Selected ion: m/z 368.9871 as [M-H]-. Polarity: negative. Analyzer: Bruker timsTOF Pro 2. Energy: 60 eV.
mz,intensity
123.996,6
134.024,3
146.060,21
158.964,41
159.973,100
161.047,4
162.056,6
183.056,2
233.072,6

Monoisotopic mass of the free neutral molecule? 369.9946. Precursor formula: C15H11Cl2N2O3S-. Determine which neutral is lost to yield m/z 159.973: C9H7NO3S. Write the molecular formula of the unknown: C15H12Cl2N2O3S. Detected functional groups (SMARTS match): lactam; aniline nitrogen; sulfonamide; benzene ring; aryl chloride. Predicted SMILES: O=C1CCc2cc(S(=O)(=O)Nc3ccc(Cl)c(Cl)c3)ccc2N1. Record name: N-(3,4-dichlorophenyl)-2-oxo-1,2,3,4-tetrahydroquinoline-6-sulfonamide.
